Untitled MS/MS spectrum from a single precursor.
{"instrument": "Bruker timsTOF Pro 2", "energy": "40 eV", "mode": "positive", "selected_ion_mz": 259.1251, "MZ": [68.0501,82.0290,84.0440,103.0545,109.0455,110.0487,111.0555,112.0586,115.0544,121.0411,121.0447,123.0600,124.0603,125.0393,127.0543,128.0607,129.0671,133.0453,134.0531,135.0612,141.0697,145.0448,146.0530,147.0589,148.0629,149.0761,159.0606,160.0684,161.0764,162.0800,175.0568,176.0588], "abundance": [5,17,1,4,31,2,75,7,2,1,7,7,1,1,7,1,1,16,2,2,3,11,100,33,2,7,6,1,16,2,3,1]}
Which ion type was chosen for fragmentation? [M+H]+
What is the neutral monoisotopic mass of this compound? 258.1168
Determine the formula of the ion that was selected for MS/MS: C15H16FN2O+
Give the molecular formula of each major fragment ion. 161.0764 C11H10F+, 149.0761 C10H10F+, 146.0530 C10H7F+, 145.0448 C10H6F+, 133.0453 C9H6F+, 111.0555 C5H7N2O+, 109.0455 C7H6F+, 82.0290 C4H4NO+
Which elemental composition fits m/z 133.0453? C9H6F+
What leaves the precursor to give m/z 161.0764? C4H6N2O
Can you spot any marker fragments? 109.0455 = fluorobenzyl
Which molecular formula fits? C15H15FN2O
Ring/double-bond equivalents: 9
Which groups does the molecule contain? urea, benzene ring, aryl fluoride, alkyne
Structure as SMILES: C#CCNC(=O)N1CC=C(c2ccc(F)cc2)CC1
Title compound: 4-(4-fluorophenyl)-N-(prop-2-yn-1-yl)-1,2,3,6-tetrahydropyridine-1-carboxamide
